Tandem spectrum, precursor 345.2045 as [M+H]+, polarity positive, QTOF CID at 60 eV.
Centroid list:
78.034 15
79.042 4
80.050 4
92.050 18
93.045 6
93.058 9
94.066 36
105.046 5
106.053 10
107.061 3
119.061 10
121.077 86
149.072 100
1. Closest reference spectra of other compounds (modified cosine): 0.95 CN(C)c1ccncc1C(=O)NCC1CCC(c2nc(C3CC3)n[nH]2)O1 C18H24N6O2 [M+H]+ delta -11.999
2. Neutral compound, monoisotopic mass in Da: 344.1961
3. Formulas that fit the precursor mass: C19H27F3O2 (+2.6 ppm), C17H24N6O2 (+3.3 ppm), C25H25F (+9.3 ppm), C17H26F6 (+9.7 ppm), C11H29FN6O3S (-9.8 ppm); 37 CHNOPSFCl formulas within 10 ppm
4. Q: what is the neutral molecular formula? C17H24N6O2
5. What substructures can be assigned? amide, alcohol, pyridine
6. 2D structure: CN(C)c1ccncc1C(=O)NCC1CC(c2nncn2C)CC1O
